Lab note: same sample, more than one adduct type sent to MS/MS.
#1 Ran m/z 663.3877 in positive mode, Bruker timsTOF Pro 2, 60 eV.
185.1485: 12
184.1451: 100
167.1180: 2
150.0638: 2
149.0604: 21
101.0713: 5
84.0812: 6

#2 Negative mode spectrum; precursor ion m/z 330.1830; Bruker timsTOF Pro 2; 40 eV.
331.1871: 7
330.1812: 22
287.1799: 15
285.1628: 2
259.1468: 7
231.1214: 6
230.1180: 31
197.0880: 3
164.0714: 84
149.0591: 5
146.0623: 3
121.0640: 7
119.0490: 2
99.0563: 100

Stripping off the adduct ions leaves 331.1902 from 663.3877 as [2M+H]+; 331.1903 from 330.1830 as [M-H]-.
FORMULA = C18H25N3O3
FRAGMENTS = from the [M-H]- precursor, 287.1799 C17H23N2O2-, 259.1468 C15H19N2O2-, 230.1180 C14H16NO2-, 164.0714 C9H10NO2-, 99.0563 C4H7N2O-
SMILES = CCc1ccc(O)c(C(=O)N2CCC(N3CCCNC3=O)CC2)c1
